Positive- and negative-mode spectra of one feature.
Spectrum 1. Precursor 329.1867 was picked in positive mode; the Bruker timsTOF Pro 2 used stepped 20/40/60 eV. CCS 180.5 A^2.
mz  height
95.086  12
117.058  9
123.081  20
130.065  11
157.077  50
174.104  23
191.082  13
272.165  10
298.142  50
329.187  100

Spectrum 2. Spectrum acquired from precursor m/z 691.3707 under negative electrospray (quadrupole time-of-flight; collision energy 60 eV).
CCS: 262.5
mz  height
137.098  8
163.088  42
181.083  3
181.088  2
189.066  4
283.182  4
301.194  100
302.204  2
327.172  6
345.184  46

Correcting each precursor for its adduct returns 346.1900 from 329.1867 as [M+H-H2O]+; 346.1890 from 691.3707 as [2M-H]-.
1. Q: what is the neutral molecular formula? C19H26N2O4
2. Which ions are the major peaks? from the [2M-H]- precursor, 345.184 C19H25N2O4-; 327.172 C19H23N2O3-; 301.194 C18H25N2O2-; 163.088 C9H11N2O-; 137.098 C9H13O-
3. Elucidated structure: CNC(=O)c1ccc(C)c(NC(=O)CC2(CC(=O)O)CCCCC2)c1
4. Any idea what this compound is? 2-[1-({[2-methyl-5-(methylcarbamoyl)phenyl]carbamoyl}methyl)cyclohexyl]acetic acid
